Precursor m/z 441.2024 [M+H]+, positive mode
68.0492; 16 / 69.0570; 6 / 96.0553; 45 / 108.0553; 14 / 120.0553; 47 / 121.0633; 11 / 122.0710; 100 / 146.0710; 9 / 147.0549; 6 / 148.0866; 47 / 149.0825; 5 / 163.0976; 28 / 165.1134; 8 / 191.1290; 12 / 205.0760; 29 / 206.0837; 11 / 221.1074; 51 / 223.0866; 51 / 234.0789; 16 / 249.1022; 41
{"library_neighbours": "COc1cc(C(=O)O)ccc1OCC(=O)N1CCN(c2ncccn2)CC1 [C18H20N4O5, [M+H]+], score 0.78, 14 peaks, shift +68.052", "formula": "C25H24N6O2", "fragments": "249.1022 C16H13N2O+; 223.0866 C14H11N2O+; 221.1074 C15H13N2+; 205.0760 C14H9N2+; 148.0866 C8H10N3+; 122.0710 C6H8N3+; 120.0553 C6H6N3+; 96.0553 C4H6N3+", "name": "1-[4-(PYRIMIDIN-2-YL)PIPERAZIN-1-YL]-2-[4-(QUINOXALIN-2-YL)PHENOXY]PROPAN-1-ONE", "smiles": "CC(Oc1ccc(-c2cnc3ccccc3n2)cc1)C(=O)N1CCN(c2ncccn2)CC1", "instrument": "Orbitrap ID-X", "collision_energy": "NCE 60"}
